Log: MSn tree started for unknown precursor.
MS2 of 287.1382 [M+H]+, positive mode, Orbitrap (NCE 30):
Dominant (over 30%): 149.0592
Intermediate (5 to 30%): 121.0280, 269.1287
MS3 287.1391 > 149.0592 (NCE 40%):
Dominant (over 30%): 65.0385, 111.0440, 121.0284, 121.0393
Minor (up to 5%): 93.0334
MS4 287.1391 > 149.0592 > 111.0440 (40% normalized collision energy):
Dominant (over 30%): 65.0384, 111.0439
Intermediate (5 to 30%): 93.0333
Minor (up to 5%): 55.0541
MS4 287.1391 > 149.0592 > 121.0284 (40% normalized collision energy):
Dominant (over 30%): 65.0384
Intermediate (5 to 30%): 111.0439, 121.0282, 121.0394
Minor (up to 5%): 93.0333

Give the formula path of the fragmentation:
C16H19N2O3+ -(C7H10N2O)-> C9H9O2+ -(C3H2)-> C6H7O2+
C16H19N2O3+ -(C7H10N2O)-> C9H9O2+ -(C2H4)-> C7H5O2+
Empirical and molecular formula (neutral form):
C16H18N2O3
Write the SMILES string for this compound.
CCOc1ccc(C(=O)Nc2c(C)ccn(C)c2=O)cc1
